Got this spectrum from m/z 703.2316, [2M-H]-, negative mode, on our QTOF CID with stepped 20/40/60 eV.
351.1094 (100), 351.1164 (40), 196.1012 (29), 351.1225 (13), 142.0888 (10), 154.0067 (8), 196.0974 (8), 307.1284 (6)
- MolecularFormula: C17H21ClN2O4
- Index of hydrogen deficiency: 8
- Compound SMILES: c1(Cl)ccc(C(=O)NCCC(=O)NC2(C(=O)O)CCCCC2)cc1
- Name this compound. 1-{3-[(4-chlorophenyl)formamido]propanamido}cyclohexane-1-carboxylic acid
